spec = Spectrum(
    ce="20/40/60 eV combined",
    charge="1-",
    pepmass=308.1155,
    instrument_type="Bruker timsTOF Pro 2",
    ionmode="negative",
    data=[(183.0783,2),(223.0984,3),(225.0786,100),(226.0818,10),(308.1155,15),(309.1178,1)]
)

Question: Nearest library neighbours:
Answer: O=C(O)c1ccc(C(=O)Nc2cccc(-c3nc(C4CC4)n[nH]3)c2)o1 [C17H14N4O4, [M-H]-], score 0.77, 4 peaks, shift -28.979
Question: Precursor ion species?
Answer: [M-H]-
Question: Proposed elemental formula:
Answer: C16H15N5O2
Question: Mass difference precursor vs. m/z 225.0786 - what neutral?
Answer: C4H5NO
Question: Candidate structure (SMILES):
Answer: Cc1cc(C(=O)Nc2cccc(-c3nc(C4CC4)n[nH]3)c2)on1
